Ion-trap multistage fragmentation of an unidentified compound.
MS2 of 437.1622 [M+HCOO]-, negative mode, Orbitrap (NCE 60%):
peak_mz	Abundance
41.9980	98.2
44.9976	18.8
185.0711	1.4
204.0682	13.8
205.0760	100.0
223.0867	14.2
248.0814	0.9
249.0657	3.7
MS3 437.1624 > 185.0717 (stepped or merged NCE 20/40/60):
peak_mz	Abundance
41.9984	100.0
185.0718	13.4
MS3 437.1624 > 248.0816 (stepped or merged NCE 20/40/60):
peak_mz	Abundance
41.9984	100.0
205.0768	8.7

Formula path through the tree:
C26H21N4O3- -(C15H12N2O2)-> C11H9N2O-
C26H21N4O3- -(C11H11NO2)-> C15H10N3O-
Question: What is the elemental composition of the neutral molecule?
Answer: C25H20N4O
Question: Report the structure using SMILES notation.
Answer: O=C(NCCc1c[nH]c2ccccc12)c1cc(-c2cccnc2)nc2ccccc12
